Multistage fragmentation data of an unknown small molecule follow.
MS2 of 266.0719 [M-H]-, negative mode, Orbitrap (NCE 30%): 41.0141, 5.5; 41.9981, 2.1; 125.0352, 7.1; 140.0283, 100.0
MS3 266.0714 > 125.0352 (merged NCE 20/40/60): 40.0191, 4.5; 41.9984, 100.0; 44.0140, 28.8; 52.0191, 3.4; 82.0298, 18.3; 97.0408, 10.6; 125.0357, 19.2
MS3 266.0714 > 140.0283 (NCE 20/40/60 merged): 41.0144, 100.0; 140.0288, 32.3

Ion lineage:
C10H12N5O2S- -(C5H7N3S)-> C5H5N2O2-
C10H12N5O2S- -(C5H6N2O2)-> C5H6N3S-
Question: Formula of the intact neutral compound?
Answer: C10H13N5O2S
Question: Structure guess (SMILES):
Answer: C1(NC(=O)Nc2nc(C3CC3)ns2)CCNC1=O
